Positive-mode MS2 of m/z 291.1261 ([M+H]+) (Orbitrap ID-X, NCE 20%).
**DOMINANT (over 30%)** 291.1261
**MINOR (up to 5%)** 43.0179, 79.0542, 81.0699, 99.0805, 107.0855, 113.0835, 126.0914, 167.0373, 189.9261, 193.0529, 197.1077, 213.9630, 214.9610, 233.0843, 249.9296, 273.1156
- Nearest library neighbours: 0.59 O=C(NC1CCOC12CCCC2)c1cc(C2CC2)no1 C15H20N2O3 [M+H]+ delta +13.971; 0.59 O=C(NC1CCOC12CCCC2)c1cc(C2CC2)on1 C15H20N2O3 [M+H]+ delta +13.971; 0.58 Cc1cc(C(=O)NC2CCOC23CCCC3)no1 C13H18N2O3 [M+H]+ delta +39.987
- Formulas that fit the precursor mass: C16H19ClN2O (+0.8 ppm), C13H20ClFN2O2 (-3.1 ppm), C14H15FN4O2 (+3.2 ppm), C14H18N4OS (-4.5 ppm), C8H17F3N4O4 (-4.7 ppm); 15 CHNOPSFCl formulas within 5 ppm
- Elemental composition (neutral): C16H19ClN2O
- Precursor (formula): C16H20ClN2O+
- How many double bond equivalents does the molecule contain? 8
- What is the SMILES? Cc1c(N2C3CCC2CC(C)(O)C3)ccc(C#N)c1Cl
